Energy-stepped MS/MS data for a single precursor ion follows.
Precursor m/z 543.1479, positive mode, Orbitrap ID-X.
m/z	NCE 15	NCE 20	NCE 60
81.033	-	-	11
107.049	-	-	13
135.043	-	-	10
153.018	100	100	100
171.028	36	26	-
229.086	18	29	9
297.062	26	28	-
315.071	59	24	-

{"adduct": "[M+H]+", "fragments": "315.071 C13H15O9+, 297.062 C13H13O8+, 229.086 C14H13O3+, 171.028 C7H7O5+, 153.018 C7H5O4+, 107.049 C7H7O+, 81.033 C5H5O+", "formula": "C27H26O12", "smiles": "c1(C=Cc2ccc(OC3OC(COC(=O)c4cc(O)c(O)c(O)c4)C(O)C(O)C3O)cc2)cc(O)cc(O)c1", "name": "Resveratrol 4'-(6-galloylglucoside)", "reported_from": "Rheum palmatum, Rheum officinale"}
